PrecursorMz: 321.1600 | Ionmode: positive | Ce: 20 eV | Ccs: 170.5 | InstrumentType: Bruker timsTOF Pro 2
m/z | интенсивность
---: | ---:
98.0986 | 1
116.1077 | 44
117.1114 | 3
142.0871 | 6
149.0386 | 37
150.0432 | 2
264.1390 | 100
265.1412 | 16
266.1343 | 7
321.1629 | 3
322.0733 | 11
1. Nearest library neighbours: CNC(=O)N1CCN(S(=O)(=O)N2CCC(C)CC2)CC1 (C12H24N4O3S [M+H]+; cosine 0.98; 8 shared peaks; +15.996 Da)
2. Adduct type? [M+H]+
3. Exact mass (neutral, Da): 320.1518
4. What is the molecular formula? C12H24N4O4S
5. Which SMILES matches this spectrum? CNC(=O)N1CCN(S(=O)(=O)N2CC(C)OC(C)C2)CC1
6. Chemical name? 4-[(2,6-dimethylmorpholin-4-yl)sulfonyl]-N-methylpiperazine-1-carboxamide
